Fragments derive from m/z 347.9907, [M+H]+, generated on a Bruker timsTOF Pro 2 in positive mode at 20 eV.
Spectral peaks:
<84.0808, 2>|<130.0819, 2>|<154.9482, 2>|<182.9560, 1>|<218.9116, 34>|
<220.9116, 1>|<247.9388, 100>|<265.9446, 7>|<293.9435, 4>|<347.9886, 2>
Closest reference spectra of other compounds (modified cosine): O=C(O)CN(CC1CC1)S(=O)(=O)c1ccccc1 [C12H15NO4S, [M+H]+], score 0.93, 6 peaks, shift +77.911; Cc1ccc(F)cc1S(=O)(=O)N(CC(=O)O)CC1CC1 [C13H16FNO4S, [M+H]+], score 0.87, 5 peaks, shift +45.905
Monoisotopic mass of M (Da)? 346.9827
Formula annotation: C12H14BrNO4S
Top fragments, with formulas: 293.9435 C8H9BrNO4S+, 247.9388 C7H7BrNO2S+, 218.9116 C6H4BrO2S+
Lost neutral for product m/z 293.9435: C4H6
Unsaturation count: 6
Functional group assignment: carboxylic acid, sulfonamide, benzene ring, aryl bromide
Canonical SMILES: O=C(O)CN(CC1CC1)S(=O)(=O)c1ccc(Br)cc1
